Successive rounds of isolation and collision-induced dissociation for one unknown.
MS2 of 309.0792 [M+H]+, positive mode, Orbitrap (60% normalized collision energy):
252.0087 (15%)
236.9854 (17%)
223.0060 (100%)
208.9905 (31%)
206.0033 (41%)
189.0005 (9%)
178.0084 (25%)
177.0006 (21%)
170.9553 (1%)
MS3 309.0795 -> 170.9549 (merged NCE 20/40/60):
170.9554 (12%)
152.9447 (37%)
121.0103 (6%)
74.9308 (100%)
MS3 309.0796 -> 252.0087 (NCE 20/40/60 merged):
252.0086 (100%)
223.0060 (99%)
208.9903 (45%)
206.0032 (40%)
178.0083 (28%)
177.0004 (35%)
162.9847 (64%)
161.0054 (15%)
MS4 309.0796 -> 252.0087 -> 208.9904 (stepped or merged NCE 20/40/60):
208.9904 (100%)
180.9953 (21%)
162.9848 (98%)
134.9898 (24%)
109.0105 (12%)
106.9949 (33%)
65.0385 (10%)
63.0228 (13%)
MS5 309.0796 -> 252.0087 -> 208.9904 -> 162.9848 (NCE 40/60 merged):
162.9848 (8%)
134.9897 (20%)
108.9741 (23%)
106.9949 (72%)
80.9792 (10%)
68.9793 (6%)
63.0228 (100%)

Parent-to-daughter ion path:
C15H17O5S+ -(C4H9)-> C11H8O5S+ -(C2H3O)-> C9H5O4S+ -(CH2O2)-> C8H3O2S+
formula	C15H16O5S
smiles	COc1ccc2cc(C(=O)OC(C)C)sc(=O)c2c1OC
